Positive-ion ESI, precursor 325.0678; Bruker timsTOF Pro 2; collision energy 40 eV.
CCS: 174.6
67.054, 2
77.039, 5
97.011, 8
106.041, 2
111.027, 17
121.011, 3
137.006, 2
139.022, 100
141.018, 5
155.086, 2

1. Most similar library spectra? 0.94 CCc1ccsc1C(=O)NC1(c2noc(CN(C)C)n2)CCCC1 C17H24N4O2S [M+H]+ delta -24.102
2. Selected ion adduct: [M+H]+
3. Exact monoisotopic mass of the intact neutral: 324.0602
4. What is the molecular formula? C14H16N2O3S2
5. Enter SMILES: CCOC(=O)c1csc(CNC(=O)c2sccc2CC)n1
